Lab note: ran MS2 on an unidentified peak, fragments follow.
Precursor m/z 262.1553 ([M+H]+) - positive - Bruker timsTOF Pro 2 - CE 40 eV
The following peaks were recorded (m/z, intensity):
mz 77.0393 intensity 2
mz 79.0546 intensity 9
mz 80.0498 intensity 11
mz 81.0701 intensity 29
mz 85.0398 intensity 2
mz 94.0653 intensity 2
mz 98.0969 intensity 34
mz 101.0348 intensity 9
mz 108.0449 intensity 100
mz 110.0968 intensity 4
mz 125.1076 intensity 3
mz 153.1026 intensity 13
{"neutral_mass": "261.1477", "formula": "C14H19N3O2", "rdbe": "7", "groups": "amide, lactam, piperazine", "smiles": "Cn1cccc1C(=O)N1CC(=O)NC2CCCCC21"}
